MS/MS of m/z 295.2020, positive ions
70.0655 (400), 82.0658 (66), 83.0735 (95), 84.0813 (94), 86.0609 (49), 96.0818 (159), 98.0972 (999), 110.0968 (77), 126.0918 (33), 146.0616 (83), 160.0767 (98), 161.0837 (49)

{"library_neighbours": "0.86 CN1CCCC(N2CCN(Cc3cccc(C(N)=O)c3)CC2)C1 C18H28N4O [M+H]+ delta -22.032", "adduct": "[M+H]+", "formula": "C16H26N2O3", "precursor_ion": "C16H27N2O3+", "fragments": "160.0767 C10H10NO+, 98.0972 C6H12N+, 96.0818 C6H10N+, 83.0735 C5H9N+, 70.0655 C4H8N+", "diagnostic_ions": "84.0813 = tetrahydropyridinium (piperidine type)", "smiles": "COCC(O)CN1CCC(Nc2cccc(OC)c2)CC1", "instrument": "Bruker timsTOF Pro 2", "collision_energy": "60 eV", "ccs": "175.6"}
